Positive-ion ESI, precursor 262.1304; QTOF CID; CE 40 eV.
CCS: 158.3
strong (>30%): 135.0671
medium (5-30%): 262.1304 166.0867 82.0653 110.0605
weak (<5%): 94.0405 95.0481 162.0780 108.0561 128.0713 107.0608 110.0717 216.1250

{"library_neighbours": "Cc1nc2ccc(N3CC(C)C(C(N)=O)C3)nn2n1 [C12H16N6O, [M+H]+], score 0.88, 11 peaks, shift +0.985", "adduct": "[M+H]+", "formula": "C12H15N5O2", "fragments": "162.0780 C7H8N5+, 135.0671 C6H7N4+, 128.0713 C6H10NO2+, 110.0605 C6H8NO+, 95.0481 C6H7O+, 82.0653 C5H8N+", "smiles": "Cc1nc2ccc(N3CCCC(C(=O)O)C3)nn2n1"}
